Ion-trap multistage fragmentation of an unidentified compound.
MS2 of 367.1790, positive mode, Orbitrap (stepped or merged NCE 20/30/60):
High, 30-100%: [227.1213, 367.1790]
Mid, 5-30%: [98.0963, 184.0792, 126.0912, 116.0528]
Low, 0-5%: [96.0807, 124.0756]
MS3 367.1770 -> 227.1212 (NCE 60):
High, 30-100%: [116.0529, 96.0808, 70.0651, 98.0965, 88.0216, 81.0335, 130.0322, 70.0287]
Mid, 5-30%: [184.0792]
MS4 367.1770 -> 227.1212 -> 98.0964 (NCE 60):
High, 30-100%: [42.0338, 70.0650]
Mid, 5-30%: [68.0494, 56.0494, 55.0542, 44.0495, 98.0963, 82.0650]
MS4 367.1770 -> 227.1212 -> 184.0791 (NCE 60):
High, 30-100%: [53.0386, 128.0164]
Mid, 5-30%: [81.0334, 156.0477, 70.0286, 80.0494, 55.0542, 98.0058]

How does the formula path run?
C17H27N4O3S+ -(C6H8N2O2)-> C11H19N2OS+ -(C5H7NOS)-> C6H12N+
C17H27N4O3S+ -(C6H8N2O2)-> C11H19N2OS+ -(C2H5N)-> C9H14NOS+
{"adduct": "[M+H]+", "formula": "C17H26N4O3S", "smiles": "O=C(C1CCCN(Cc2nnc(C3CCOC3)o2)C1)N1CCSCC1"}
